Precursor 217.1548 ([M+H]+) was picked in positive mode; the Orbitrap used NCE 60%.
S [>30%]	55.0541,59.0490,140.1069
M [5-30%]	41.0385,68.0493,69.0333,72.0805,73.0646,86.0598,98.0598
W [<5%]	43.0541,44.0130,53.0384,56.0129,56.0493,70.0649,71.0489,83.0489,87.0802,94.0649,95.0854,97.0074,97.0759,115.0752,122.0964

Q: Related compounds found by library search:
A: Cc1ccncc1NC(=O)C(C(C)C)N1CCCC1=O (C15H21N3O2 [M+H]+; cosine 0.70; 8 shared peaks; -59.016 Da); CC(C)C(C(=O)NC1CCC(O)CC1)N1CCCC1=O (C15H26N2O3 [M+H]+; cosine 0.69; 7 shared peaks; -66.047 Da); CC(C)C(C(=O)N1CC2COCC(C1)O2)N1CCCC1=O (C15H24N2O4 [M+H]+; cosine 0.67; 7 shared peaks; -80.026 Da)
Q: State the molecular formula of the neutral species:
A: C10H20N2O3
Q: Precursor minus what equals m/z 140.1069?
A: C2H7NO2
Q: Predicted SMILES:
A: COC(=O)C(C)(C)CNC(=O)CCCN
